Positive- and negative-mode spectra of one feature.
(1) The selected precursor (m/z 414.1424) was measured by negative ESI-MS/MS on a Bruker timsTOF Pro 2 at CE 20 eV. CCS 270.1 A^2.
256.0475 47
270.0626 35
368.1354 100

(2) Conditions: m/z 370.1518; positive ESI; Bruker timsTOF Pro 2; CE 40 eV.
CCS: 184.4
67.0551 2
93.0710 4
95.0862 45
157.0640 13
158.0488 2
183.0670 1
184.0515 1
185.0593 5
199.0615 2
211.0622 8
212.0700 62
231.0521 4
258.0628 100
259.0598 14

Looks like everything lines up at 369.1442 from 414.1424 as [M+HCOO]-; 369.1445 from 370.1518 as [M+H]+ neutral.
1. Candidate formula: C18H19N5O4
2. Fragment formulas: from the [M+HCOO]- precursor, 368.1354 C18H18N5O4-, 270.0626 C12H8N5O3-, 256.0475 C11H6N5O3-
3. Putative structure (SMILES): [O-][N+](=O)c1ccccc1-n1ncc2c(=O)n(CC3(O)CCCCC3)cnc21
